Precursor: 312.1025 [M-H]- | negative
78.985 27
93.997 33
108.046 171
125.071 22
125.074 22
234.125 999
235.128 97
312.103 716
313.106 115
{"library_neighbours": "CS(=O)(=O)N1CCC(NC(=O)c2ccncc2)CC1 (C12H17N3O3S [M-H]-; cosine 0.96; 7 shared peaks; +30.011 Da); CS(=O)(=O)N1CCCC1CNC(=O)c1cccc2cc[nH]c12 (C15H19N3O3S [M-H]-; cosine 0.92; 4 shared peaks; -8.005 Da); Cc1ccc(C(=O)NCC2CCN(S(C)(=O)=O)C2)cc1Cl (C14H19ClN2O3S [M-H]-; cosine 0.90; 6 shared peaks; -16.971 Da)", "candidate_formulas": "C13H19N3O4S (+0.5 ppm), C8H14F3N7O3 (-4.0 ppm), C18H16FNO3 (-5.3 ppm), C14H20NO5P (+6.0 ppm), C11H18F3N3O2S (+8.3 ppm); 47 CHNOPSFCl formulas within 10 ppm", "formula": "C13H19N3O4S", "fragments": "234.125 C12H16N3O2-; 108.046 C6H6NO-; 93.997 CH4NO2S-", "smiles": "c1cc(C(=O)NC2CCCN(S(C)(=O)=O)C2)cn(C)c1=O", "instrument": "Bruker timsTOF Pro 2", "collision_energy": "20/40/60 eV combined", "ccs": "174.3"}
